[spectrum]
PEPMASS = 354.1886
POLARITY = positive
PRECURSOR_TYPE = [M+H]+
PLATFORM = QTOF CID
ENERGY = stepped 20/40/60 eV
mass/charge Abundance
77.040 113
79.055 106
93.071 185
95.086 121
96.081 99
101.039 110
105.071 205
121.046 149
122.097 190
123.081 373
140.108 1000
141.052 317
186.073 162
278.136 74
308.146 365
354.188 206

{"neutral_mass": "353.1803", "neutral_losses": "C2H6O (ethanol) to 308.146", "formula": "C19H25F2NO3", "rdbe": "7", "groups": "amide, benzene ring, aryl fluoride", "smiles": "CCOC1CC(NC(=O)CCc2cc(F)ccc2F)C12CCOCC2"}
